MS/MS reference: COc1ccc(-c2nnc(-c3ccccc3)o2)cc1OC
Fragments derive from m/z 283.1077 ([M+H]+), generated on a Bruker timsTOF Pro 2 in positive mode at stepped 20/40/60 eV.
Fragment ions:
strong (>30%): 283.1083 [C16H15N2O3+] 165.0555
medium (5-30%): 77.0386 [C6H5+] 240.1024 137.0602 [C8H9O2+] 122.0365 [C7H6O2+] 94.0415 [C6H6O+] 79.0543 [C6H7+] 121.0287 [C7H5O2+] 109.0651 [C7H9O+]
weak (<5%): 224.0712 267.0765 [C15H11N2O3+] 105.0336 [C7H5O+] 66.0464 92.0258 [C6H4O+] 104.0497
CCS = 165.8
